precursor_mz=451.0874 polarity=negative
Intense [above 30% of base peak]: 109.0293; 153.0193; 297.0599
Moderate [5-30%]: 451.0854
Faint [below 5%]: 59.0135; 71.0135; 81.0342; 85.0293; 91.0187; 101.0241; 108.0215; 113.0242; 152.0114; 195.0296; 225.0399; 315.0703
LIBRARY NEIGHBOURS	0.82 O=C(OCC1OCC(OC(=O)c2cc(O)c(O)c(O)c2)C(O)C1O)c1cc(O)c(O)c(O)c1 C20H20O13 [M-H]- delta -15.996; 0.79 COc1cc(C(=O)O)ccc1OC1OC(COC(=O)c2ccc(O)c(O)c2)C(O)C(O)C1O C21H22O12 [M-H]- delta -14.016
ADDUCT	[M-H]-
NEUTRAL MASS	452.0955
FORMULA	C20H20O12
FRAGMENTS	297.0599 C13H13O8-, 153.0193 C7H5O4-, 109.0293 C6H5O2-
SMILES	O=C(OCC1OC(OC(=O)c2ccc(O)c(O)c2)C(O)C(O)C1O)c1ccc(O)c(O)c1
INSTRUMENT	Orbitrap ID-X
COLLISION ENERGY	stepped or merged NCE 20/30/60
